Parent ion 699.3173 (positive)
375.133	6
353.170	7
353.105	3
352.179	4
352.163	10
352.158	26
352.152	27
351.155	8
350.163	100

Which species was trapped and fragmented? [2M+H]+
Based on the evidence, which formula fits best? C18H24ClN3O2
Formula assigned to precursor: C36H49Cl2N6O4+
Fragment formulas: 350.163 C18H25ClN3O2+
Instrument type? Bruker timsTOF Pro 2
Which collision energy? 20 eV
Collision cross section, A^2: 249.6
